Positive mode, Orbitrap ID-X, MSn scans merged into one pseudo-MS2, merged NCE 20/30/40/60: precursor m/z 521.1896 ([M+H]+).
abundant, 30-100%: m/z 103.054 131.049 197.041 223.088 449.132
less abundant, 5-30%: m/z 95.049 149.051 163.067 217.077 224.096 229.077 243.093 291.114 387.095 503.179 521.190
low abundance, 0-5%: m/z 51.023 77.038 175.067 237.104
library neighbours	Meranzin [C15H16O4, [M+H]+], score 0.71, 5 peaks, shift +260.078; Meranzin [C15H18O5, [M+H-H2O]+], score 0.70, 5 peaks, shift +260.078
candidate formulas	C26H27F3N2O6 (+0.4 ppm), C22H32ClF2N4O4P (+1.1 ppm), C31H30ClFO4 (+1.3 ppm), C23H36O9S2 (+4.3 ppm), C26H36ClF3OS2 (-4.8 ppm); 222 CHNOPSFCl formulas within 5 ppm
formula	C26H27F3N2O6
precursor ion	C26H28F3N2O6+
fragments	449.132 C22H20F3N2O5+, 131.049 C9H7O+, 103.054 C8H7+
smiles	n1(CC(O)CO)c(C(C)(C)CO)cc2cc(NC(=O)C3(c4ccc5c(c4)OC(F)(F)O5)CC3)c(F)cc21
name	Tezacaftor
